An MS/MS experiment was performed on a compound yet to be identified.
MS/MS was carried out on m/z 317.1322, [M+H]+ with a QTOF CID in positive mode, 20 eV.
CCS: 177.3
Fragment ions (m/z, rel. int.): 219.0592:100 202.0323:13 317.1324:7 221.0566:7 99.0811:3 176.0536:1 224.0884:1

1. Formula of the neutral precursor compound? C17H20N2O2S
2. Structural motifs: amide, benzene ring, thiazole
3. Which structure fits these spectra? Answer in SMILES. c1(C)nc(-c2cccc(C(=O)NC3(C)CCOCC3)c2)cs1
